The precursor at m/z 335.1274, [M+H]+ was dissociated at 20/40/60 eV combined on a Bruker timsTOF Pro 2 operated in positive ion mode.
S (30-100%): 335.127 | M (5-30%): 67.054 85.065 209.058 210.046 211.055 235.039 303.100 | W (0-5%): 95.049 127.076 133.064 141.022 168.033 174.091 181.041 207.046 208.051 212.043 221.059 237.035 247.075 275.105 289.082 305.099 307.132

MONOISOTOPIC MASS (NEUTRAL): 334.1197
Formula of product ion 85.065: C5H9O+
Provide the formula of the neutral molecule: C16H19ClN4O2
Connectivity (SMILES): COCCC1(C(=O)Nc2ccc(-c3n[nH]c(C)n3)c(Cl)c2)CC1
